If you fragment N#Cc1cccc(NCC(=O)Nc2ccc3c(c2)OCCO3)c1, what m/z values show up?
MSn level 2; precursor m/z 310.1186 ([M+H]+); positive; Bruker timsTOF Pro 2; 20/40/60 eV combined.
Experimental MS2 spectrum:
77.039 6
80.050 4
94.065 2
96.045 7
102.034 10
103.041 4
104.050 12
107.013 4
108.045 4
109.052 2
124.040 2
131.061 100
152.071 95
CCS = 180.8
